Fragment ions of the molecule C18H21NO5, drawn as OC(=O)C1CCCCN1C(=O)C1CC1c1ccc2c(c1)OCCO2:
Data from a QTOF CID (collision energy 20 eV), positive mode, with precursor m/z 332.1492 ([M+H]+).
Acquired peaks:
{"peak_list": [[84.0811,3,"C5H10N+"],[128.0709,3,"C6H10NO2+"],[130.0867,27,"C6H12NO2+"],[149.0603,4,"C9H9O2+"],[175.0761,14,"C11H11O2+"],[203.0711,100,"C12H11O3+"],[286.1445,2,"C17H20NO3+"],[332.1497,50,"C18H22NO5+"]]}
CCS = 180.4
